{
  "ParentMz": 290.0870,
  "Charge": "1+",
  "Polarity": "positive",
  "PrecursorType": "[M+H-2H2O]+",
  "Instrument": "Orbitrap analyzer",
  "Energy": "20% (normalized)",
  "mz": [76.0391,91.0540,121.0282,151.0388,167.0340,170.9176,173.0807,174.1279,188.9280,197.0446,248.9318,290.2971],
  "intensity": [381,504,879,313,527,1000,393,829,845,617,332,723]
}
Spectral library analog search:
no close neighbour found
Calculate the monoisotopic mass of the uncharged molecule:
325.1009
Assigned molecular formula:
C11H19NO10
Identify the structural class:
Carbohydrates and carbohydrate conjugates
NP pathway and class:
Carbohydrates > Aminosugars and aminoglycosides > Aminosugars
Predicted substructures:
carboxylic acid, amide, alcohol
Suggested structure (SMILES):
O=C(CO)NC1C(O)CC(O)(C(=O)O)OC1C(O)C(O)CO
Known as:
3,5-Dideoxy-5-((Hydroxyacetyl)amino)-D-glycero-D-galacto-2-nonulosonic Acid
Most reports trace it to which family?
Hominidae
